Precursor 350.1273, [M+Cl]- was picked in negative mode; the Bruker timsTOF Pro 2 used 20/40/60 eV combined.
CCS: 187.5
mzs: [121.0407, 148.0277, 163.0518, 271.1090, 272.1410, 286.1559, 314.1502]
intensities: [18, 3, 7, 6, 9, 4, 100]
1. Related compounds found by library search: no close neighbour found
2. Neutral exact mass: 315.1583
3. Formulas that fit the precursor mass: C9H25N5O5S (+0.8 ppm), C17H21N3O3 (-1.2 ppm), C11H26ClN3O5 (+5.7 ppm), C15H26NO4P (-6.5 ppm), C11H23F2N3O5 (-8.5 ppm); 32 CHNOPSFCl formulas within 10 ppm
4. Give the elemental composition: C17H21N3O3
5. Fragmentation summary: 314.1502 C17H20N3O3-; 272.1410 C15H18N3O2-; 271.1090 C15H15N2O3-; 163.0518 C8H7N2O2-; 121.0407 C6H5N2O-
6. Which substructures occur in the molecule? amide; lactam; secondary amine; benzene ring; pyrrolidine
7. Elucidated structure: O=C1COc2cc(NC(=O)C34CCCCC3CNC4)ccc2N1
